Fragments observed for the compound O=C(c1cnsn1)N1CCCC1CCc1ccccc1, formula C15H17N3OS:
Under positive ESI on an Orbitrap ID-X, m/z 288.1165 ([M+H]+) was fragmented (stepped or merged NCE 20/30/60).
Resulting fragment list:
91.0544;100 C7H7+|117.0701;71 C9H9+|112.9807;68 C3HN2OS+|142.0071;65 C4H4N3OS+|288.1170;42 C15H18N3OS+|159.1170;31 C12H15+|131.0857;15 C10H11+|61.0108;15|130.0071;12 C3H4N3OS+|115.0546;11 C9H7+
